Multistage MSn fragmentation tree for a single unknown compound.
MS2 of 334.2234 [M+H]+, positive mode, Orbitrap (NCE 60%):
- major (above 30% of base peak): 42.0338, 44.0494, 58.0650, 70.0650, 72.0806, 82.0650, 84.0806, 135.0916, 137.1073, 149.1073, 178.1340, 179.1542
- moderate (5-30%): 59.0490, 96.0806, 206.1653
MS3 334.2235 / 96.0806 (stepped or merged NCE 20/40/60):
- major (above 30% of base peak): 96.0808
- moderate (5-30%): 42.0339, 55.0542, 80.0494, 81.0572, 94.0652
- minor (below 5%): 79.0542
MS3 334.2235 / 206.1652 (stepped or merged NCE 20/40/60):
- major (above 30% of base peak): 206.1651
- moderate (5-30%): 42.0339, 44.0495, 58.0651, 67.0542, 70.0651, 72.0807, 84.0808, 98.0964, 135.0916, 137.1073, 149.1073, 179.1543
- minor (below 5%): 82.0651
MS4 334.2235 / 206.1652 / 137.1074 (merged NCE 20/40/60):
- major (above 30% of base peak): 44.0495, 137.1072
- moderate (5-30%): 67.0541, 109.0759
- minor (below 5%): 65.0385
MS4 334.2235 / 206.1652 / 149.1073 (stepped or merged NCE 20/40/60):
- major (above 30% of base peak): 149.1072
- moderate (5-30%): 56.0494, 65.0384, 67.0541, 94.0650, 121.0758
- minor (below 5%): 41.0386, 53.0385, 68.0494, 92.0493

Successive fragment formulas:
C17H28N5O2+, minus C11H18N4O2 gives C6H10N+
C17H28N5O2+, minus C5H8N2O2 gives C12H20N3+, minus C4H7N gives C8H13N2+
C17H28N5O2+, minus C5H8N2O2 gives C12H20N3+, minus C3H7N gives C9H13N2+
Determine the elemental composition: C17H27N5O2
Structure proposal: COC(C)c1noc(CN2CCCN(C3CCC(C#N)C3)CC2)n1
